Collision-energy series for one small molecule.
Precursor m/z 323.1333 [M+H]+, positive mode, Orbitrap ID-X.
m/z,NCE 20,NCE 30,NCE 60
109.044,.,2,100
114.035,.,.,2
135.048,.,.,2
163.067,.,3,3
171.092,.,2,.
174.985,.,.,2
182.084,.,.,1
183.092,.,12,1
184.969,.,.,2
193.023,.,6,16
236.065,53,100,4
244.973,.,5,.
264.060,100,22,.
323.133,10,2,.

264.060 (C12H11FN3OS+) dominates at low energy and 109.044 (C7H6F+) at high energy.
Formula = C15H19FN4OS
Smiles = n1nc(N(C)CC(=O)NC(C)C)sc1Cc1ccc(F)cc1
Name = 2-({5-[(4-fluorophenyl)methyl]-1,3,4-thiadiazol-2-yl}(methyl)amino)-N-(propan-2-yl)acetamide
